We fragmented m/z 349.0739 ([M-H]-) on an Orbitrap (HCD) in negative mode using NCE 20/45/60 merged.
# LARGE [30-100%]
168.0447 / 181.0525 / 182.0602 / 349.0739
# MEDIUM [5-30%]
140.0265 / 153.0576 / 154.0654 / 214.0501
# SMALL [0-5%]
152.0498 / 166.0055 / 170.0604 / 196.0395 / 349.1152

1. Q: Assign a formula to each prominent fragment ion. 182.0602 C12H8NO-, 168.0447 C11H6NO-
2. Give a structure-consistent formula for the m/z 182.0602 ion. C12H8NO-
3. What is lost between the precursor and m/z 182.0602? C8H6ClNO
4. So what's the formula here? C20H15ClN2O2
5. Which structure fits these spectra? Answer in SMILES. N(C(=O)CN1C(=O)c2cccc3cccc1c23)c1ccc(Cl)cc1C
6. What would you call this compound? N-(4-chloro-2-methylphenyl)-2-(2-oxobenzo[cd]indol-1(2H)-yl)acetamide
